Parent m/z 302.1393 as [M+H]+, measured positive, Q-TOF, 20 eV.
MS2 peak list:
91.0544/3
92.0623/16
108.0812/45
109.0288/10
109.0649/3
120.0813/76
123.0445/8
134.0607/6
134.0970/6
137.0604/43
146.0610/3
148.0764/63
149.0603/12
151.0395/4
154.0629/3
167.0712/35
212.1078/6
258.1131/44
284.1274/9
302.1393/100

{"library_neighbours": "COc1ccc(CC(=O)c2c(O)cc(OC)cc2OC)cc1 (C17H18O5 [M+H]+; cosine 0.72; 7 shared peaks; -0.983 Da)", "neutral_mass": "301.1314", "candidate_formulas": "C17H19NO4 (+2.0 ppm), C10H16FN7O3 (+7.2 ppm), C12H25F2NOS2 (-8.4 ppm); 32 CHNOPSFCl formulas within 10 ppm", "formula": "C17H19NO4", "precursor_ion": "C17H20NO4+", "fragments": "148.0764 C9H10NO+, 120.0813 C8H10N+, 108.0812 C7H10N+", "rdbe": "9", "groups": "amide; alcohol; benzene ring", "smiles": "c1(OCC(=O)N(C)c2ccccc2)ccccc1OCCO", "name": "2-[2-(2-hydroxyethoxy)phenoxy]-N-methyl-N-phenylacetamide"}
